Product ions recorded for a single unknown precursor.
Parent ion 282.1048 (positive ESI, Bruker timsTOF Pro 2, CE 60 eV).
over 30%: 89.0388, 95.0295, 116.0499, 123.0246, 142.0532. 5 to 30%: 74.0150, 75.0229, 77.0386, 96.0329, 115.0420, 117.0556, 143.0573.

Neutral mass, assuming [M+H]+: 282.1048 - 1.0073 = 281.0975 Da.
With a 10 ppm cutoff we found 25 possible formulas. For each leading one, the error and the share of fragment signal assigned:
C13H13F2N3O2 -0.2 ppm, 98%
C14H17FNO2P -2.0 ppm, 98%
C16H12FN3O +3.9 ppm, 98%
C13H16FN3OS -8.1 ppm, 98%
C9H9F2N9 +9.3 ppm, 96%
Candidates C16H12FN3O and C13H13F2N3O2 explain the spectrum equally; C16H12FN3O is correct (+3.9 ppm, RDBE 12).
So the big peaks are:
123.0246 C7H4FO+, loss of C9H9N3
95.0295 C6H4F+, loss of C10H9N3O
89.0388 C7H5+, loss of C9H8FN3O
77.0386 C6H5+, loss of C10H8FN3O; phenyl
75.0229 C6H3+, loss of C10H10FN3O
Cleavage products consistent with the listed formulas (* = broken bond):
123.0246 *C(=O)c1ccccc1F
95.0295 *c1ccccc1F
77.0386 *c1ccccc1
75.0229 *c1ccccc1
Confirmed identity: 2-fluoro-N-(1-phenyl-1H-pyrazol-3-yl)benzamide, C16H12FN3O, O=C(Nc1ccn(-c2ccccc2)n1)c1ccccc1F
